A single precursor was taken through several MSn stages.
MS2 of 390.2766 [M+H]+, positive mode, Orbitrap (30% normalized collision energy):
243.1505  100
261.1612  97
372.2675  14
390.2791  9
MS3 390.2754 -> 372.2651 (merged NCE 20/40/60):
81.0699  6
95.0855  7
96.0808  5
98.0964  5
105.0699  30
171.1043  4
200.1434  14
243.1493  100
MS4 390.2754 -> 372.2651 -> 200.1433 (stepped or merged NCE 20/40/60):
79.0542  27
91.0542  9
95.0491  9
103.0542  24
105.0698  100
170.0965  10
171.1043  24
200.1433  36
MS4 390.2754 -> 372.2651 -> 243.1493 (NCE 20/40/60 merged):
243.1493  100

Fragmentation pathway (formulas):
C22H36N3O3+ -(H2O)-> C22H34N3O2+ -(C8H16N2O2)-> C14H18N+
C22H36N3O3+ -(H2O)-> C22H34N3O2+ -(C7H15NO)-> C15H19N2O+
Formula	C22H35N3O3
Smiles	CC1CC(CNC(=O)NCC2CCN(CC(O)c3ccccc3)CC2)CCO1
